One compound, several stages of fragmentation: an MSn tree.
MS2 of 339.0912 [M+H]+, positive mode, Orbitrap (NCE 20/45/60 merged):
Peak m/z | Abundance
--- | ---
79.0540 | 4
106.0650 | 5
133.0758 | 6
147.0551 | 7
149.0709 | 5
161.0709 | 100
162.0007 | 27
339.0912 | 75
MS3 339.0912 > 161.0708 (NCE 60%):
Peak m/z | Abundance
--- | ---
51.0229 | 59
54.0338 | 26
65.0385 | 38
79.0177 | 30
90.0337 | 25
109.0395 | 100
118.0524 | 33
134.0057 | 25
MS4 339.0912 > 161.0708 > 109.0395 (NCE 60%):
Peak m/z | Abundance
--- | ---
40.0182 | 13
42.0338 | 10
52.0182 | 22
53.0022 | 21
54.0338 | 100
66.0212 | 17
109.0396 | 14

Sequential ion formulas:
C17H15N4O2S+ -(C8H6N2OS)-> C9H9N2O+ -(C4H4)-> C5H5N2O+
Formula	C17H14N4O2S
Smiles	Cn1nccc1-c1ccc(CNC(=O)c2ccc3ncsc3c2)o1
